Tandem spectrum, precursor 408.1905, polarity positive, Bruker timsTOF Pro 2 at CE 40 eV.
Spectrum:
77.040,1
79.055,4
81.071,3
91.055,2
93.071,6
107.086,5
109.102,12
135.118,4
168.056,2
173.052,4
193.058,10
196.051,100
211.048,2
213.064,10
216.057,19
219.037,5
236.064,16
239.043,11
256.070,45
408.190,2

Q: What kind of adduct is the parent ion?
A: [M+H]+
Q: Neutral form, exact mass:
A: 407.1821
Q: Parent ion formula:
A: C21H25F3N3O2+
Q: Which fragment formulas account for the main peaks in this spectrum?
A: 256.070 C11H9F3N3O+; 239.043 C11H6F3N2O+; 216.057 C11H7FN3O+; 213.064 C10H8F3N2+; 109.102 C8H13+
Q: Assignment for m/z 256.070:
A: C11H9F3N3O+
Q: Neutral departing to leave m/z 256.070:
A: C10H16O
Q: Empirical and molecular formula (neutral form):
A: C21H24F3N3O2
Q: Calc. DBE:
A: 10
Q: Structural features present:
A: amide; benzene ring; pyrazole; trifluoromethyl
Q: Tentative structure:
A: O=C(NC1CCC2(CCOCC2)CC1)c1cccc(-n2nccc2C(F)(F)F)c1
